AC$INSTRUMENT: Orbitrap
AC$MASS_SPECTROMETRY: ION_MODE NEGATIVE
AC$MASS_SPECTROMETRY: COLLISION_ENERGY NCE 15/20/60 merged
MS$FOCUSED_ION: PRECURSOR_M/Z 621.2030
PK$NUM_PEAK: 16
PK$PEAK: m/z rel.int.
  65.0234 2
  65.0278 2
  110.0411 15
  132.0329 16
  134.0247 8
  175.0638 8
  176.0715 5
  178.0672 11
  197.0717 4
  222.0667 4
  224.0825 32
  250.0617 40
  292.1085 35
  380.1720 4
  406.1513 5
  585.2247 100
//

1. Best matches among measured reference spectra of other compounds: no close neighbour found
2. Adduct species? [M+Cl]-
3. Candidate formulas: C31H31FN6O5 (-0.7 ppm), C25H44ClF5O3S2 (-0.8 ppm), C30H42F3O2PS2 (+3.4 ppm); 309 CHNOPSFCl formulas within 5 ppm
4. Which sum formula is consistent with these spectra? C31H31FN6O5
5. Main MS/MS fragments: 585.2247 C31H30FN6O5-, 406.1513 C21H20N5O4-, 380.1720 C20H22N5O3-, 224.0825 C13H10N3O-, 178.0672 C10H9FNO-, 176.0715 C10H10NO2-, 134.0247 C7H4NO2-, 110.0411 C6H5FN-
6. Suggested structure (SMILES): O=C(NCCN1CCOCC1)c1cc2c(Oc3ccc(NC(=O)C4(C(=O)Nc5ccc(F)cc5)CC4)cc3)ccnc2[nH]1
7. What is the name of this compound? Tyrosine kinase inhibitor
